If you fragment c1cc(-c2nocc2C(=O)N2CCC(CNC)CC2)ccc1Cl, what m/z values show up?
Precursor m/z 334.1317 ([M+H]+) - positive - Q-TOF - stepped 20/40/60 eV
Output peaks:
98.097  100 C6H12N+
111.000  23 C6H4Cl+
114.034  3 C8H4N+
123.000  12
150.012  47 C8H5ClN+
178.006  75 C9H5ClNO+
206.001  25 C10H5ClNO2+
303.090  23 C16H16ClN2O2+
334.132  96 C17H21ClN3O2+
